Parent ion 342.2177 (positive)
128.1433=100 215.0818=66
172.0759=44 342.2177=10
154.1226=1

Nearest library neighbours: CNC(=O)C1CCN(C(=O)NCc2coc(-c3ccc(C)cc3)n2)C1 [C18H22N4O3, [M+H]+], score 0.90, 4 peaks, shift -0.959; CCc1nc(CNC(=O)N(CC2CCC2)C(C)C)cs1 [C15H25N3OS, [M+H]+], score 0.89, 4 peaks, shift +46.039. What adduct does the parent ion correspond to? [M+H]+. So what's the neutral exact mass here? 341.2103. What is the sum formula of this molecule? C20H27N3O2. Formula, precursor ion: C20H28N3O2+. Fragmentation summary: 215.0818 C12H11N2O2+, 172.0759 C11H10NO+, 128.1433 C8H18N+. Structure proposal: CC(C)C1CCCN(C(=O)NCc2cc3ccccc3n(C)c2=O)C1. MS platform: Orbitrap ID-X. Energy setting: 20% (normalized).
